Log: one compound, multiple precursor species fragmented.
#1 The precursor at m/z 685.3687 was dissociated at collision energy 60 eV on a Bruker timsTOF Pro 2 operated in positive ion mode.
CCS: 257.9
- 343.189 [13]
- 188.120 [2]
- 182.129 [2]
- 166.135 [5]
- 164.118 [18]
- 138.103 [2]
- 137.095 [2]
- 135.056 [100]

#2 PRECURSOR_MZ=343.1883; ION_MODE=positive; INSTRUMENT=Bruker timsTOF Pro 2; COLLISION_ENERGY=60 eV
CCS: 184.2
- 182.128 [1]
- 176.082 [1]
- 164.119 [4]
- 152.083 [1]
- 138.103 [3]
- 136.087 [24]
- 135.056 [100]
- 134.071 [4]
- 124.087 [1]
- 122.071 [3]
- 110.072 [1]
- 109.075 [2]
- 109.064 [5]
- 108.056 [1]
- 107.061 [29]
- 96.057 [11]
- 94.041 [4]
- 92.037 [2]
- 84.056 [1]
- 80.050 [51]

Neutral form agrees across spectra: 342.1807 from 685.3687 as [2M+H]+, 342.1810 from 343.1883 as [M+H]+.
formula	C17H22N6O2
fragments	from the [M+H]+ precursor, 136.087 C7H10N3+; 135.056 C7H7N2O+; 107.061 C6H7N2+; 96.057 C4H6N3+; 80.050 C5H6N+
smiles	CCn1nccc1N1CCCC(NC(=O)c2ccc(NC)nc2)C1=O
